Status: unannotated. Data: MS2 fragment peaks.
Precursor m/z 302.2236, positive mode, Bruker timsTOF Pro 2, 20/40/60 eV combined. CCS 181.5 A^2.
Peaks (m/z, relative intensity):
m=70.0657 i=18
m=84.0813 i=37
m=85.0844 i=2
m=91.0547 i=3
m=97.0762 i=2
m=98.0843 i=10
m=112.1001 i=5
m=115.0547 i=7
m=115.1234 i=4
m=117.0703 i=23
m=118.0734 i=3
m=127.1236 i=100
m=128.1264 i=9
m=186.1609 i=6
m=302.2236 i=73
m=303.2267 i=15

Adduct [M+H]+ -> M = 302.2236 - 1.0073 = 301.2163 Da
Filtering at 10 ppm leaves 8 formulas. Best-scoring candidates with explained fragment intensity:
C15H28FN3O2 -0.8 ppm, 74%
C16H32NO2P -2.5 ppm, 22%
C18H27N3O +3.0 ppm, 88%
C11H24FN9 +8.1 ppm, 73%
C15H31N3OS -8.2 ppm, 74%
The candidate C18H27N3O wins on explained fragment intensity; error +3.0 ppm, RDBE 7.
Fragment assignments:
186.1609 C9H20N3O+, loss of C9H8
127.1236 C7H15N2+, loss of C11H13NO
117.0703 C9H9+, loss of C9H19N3O
115.1234 C6H15N2+, loss of C12H13NO
115.0547 C9H7+, loss of C9H21N3O
112.1001 C6H12N2+, loss of C12H16NO
98.0843 C5H10N2+, loss of C13H18NO
84.0813 C5H10N+, loss of C13H18N2O
70.0657 C4H8N+, loss of C14H20N2O
Possible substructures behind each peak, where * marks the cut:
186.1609 *NC(=O)CCN1CCN(CC)CC1
127.1236 *CN1CCN(CC)CC1
117.0703 *C1CCc2ccccc21
115.1234 *N1CCN(CC)CC1
Taken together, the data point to CCN1CCN(CCC(=O)NC2CCc3ccccc32)CC1 (C18H27N3O).
